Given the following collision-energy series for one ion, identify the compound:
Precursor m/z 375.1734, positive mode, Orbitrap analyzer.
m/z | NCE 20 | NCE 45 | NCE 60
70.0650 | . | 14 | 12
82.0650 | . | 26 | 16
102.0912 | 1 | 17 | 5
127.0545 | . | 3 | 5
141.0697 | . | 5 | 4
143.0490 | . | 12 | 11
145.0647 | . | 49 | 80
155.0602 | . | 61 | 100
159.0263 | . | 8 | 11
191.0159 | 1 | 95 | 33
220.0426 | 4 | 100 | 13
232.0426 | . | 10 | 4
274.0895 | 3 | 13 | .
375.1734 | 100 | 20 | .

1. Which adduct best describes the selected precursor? [M+H]+
2. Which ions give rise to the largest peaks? 274.0895 C15H16NO2S+; 232.0426 C12H10NO2S+; 220.0426 C11H10NO2S+; 191.0159 C10H7O2S+; 102.0912 C5H12NO+; 82.0650 C5H8N+; 70.0650 C4H8N+
3. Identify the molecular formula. C20H26N2O3S
4. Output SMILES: COC1CCN(C2CCN(S(=O)(=O)c3cccc4ccccc34)CC2)C1
